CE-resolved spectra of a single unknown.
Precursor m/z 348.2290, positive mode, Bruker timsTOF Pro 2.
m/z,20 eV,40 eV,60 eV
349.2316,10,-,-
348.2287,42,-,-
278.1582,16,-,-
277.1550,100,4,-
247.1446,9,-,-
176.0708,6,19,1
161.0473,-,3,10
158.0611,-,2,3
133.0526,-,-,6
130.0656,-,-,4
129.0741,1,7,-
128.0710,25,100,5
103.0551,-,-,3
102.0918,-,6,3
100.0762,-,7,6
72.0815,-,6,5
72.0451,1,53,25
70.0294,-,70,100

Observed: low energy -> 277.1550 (C15H21N2O3+) base peak; high energy -> 70.0294 (C3H4NO+) base peak.
{"adduct": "[M+H]+", "formula": "C19H29N3O3", "name": "(3R)-N-[2-(2-methoxyphenyl)-2-(pyrrolidin-1-yl)ethyl]-3-methylmorpholine-4-carboxamide", "smiles": "COc1ccccc1C(CNC(=O)N1CCOCC1C)N1CCCC1"}
